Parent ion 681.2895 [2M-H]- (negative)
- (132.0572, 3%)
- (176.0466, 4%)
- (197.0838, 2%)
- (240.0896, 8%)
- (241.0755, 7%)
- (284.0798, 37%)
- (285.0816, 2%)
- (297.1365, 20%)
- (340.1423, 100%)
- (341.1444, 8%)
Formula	C17H19N5O3
Fragments	340.1423 C17H18N5O3-; 284.0798 C13H10N5O3-; 240.0896 C12H10N5O-
Smiles	Cc1cc(C(=O)Nc2cccc(-c3noc(=O)[nH]3)c2)nn1C(C)(C)C
Instrument	Bruker timsTOF Pro 2
Collision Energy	60 eV
Ccs	259.4
